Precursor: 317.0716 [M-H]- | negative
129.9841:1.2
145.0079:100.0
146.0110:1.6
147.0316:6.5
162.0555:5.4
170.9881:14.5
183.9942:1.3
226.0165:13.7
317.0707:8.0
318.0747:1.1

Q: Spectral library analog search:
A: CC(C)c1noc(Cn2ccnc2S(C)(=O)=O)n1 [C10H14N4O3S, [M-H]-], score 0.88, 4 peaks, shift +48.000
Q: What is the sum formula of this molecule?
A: C14H14N4O3S
Q: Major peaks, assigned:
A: 226.0165 C7H6N4O3S-, 147.0316 C6H3N4O-, 145.0079 C4H5N2O2S-
Q: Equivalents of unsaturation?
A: 10
Q: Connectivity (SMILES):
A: CS(=O)(=O)c1nccn1Cc1nc(Cc2ccccc2)no1
Q: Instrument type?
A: Bruker timsTOF Pro 2
Q: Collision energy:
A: 20 eV
Q: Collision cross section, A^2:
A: 174.1
